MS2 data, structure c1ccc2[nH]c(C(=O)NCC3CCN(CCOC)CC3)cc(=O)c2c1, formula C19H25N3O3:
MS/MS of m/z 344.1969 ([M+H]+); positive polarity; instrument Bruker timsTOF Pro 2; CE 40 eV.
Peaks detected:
DOMINANT (above 30% of base peak): 144.045, 156.139
INTERMEDIATE (5-30%): 98.097, 124.112, 146.060, 167.119, 171.056, 199.144, 201.066, 269.128, 312.170, 344.196
MINOR (below 5%): 88.075, 102.092, 154.123, 172.040, 324.172
Collision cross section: 186.5
